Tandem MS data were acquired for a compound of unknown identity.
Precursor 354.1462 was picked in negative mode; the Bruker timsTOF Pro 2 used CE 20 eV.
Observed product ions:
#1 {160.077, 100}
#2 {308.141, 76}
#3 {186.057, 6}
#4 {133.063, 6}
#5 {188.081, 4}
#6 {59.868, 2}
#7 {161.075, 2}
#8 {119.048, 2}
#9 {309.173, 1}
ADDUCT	[M+HCOO]-
FORMULA	C18H19N3O2
SMILES	Cc1ccc(CNC(=O)NCc2oc3ccccc3c2C)cn1
